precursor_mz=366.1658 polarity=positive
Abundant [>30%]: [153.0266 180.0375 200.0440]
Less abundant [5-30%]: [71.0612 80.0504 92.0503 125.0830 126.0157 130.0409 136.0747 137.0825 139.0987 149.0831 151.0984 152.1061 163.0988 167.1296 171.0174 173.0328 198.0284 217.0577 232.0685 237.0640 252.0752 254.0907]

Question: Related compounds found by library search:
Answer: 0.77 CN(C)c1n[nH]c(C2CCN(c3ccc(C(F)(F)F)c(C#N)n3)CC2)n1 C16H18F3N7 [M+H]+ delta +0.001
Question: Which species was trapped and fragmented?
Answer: [M+H]+
Question: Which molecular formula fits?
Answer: C16H18F3N7
Question: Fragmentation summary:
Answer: 200.0440 C8H5F3N3+; 180.0375 C8H4F2N3+; 163.0988 C8H11N4+; 153.0266 C7H3F2N2+; 151.0984 C7H11N4+
Question: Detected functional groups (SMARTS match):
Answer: nitrile, pyridine, piperidine, trifluoromethyl
Question: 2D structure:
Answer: CN(C)c1n[nH]c(C2CCN(c3nc(C(F)(F)F)ccc3C#N)CC2)n1
Question: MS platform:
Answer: Bruker timsTOF Pro 2
Question: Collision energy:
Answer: 60 eV
Question: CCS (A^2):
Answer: 180.5
